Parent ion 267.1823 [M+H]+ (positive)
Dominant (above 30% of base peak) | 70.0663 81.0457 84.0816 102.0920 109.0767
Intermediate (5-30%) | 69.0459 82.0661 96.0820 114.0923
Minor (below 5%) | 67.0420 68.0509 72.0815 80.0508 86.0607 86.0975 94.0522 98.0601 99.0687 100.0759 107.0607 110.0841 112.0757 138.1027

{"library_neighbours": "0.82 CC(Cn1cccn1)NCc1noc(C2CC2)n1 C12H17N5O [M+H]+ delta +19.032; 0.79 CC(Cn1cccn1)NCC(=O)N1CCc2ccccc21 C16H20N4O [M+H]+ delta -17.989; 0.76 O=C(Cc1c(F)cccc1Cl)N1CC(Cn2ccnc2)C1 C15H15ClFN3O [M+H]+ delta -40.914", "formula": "C13H22N4O2", "smiles": "CC(Cn1cccn1)NCC(=O)N1CCOC(C)C1", "name": "1-(2-methylmorpholin-4-yl)-2-{[1-(1H-pyrazol-1-yl)propan-2-yl]amino}ethan-1-one", "instrument": "Bruker timsTOF Pro 2", "collision_energy": "60 eV", "ccs": "164.7"}
